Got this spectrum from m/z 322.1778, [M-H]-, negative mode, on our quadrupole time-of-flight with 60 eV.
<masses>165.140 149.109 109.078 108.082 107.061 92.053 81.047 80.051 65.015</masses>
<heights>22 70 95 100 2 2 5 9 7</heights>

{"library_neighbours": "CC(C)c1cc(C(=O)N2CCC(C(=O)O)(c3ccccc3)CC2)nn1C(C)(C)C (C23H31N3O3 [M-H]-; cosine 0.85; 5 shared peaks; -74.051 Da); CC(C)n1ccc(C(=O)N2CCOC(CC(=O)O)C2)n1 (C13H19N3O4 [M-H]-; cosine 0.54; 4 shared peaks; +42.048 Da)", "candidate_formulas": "C16H25N3O4 (+1.8 ppm), C10H26N7O3P (+5.0 ppm), C14H22FN7O (-5.9 ppm), C16H28ClF2NO (+7.2 ppm), C13H29N3O4S (-8.7 ppm); 23 CHNOPSFCl formulas within 10 ppm", "formula": "C16H25N3O4", "fragments": "149.109 C9H13N2-, 109.078 C6H9N2-, 108.082 C7H10N-", "smiles": "CC(C)c1cc(C(=O)N2CCOCC2C(=O)O)nn1C(C)(C)C", "name": "4-[1-tert-butyl-5-(propan-2-yl)-1H-pyrazole-3-carbonyl]morpholine-3-carboxylic acid"}
